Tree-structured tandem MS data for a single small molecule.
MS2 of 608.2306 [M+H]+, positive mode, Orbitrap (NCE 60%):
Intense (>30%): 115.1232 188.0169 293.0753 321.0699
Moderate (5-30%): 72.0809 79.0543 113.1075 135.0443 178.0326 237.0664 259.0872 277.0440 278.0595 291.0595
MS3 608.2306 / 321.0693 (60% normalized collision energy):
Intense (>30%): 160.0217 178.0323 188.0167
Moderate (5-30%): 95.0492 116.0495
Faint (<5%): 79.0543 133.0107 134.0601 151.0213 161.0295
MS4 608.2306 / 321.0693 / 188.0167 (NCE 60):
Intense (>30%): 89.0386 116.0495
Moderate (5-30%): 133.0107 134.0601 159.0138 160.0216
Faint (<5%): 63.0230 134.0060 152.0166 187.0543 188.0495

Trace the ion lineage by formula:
C32H33F3N5O2S+, minus C14H20F3N3 gives C18H13N2O2S+, minus C8H7NO gives C10H6NOS+
Question: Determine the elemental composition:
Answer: C32H32F3N5O2S
Question: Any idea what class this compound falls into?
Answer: Benzene and substituted derivatives / Anilides
Question: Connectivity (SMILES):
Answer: CCN1CCN(Cc2ccc(NC(=O)c3ccc(C)c(NC(=O)c4cncc(-c5cccs5)c4)c3)cc2C(F)(F)F)CC1
Question: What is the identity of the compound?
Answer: ALW-II-41-27
